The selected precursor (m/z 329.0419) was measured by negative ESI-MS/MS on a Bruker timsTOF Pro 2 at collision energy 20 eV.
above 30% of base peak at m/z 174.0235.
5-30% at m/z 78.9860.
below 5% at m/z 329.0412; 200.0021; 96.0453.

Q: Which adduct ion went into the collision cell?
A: [M-H]-
Q: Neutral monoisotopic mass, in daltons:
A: 330.0486
Q: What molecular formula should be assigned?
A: C13H12F2N2O4S
Q: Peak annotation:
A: 174.0235 C6H8NO3S-; 78.9860 CH3O2S-
Q: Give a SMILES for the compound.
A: Cc1cc(CS(=O)(=O)CC(=O)Nc2ccc(F)cc2F)on1
Q: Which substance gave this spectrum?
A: N-(2,4-difluorophenyl)-2-[(3-methyl-1,2-oxazol-5-yl)methanesulfonyl]acetamide
